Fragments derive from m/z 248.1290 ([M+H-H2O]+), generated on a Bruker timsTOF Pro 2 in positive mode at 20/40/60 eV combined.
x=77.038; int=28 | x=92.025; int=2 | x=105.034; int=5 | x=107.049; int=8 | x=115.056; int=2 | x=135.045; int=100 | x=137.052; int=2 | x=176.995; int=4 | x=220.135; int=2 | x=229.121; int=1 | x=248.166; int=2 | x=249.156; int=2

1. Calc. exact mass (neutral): 265.1314
2. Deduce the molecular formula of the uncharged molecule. C14H19NO4
3. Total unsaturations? 6
4. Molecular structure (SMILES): COc1ccc(C(=O)NC(C(=O)O)C(C)(C)C)cc1
